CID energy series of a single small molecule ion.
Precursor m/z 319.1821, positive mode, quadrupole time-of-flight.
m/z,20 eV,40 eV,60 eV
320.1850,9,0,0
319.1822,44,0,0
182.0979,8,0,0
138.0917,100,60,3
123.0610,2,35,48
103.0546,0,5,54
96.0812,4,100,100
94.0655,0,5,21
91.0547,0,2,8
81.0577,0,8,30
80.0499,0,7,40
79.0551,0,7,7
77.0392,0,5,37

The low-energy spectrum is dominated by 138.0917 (C8H12NO+), the high-energy spectrum by 96.0812 (C6H10N+).
Adduct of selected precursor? [M+H]+
Elemental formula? C18H23FN2O2
2D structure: Cc1noc(C)c1C(C)(C)NC(=O)CC(C)c1ccc(F)cc1
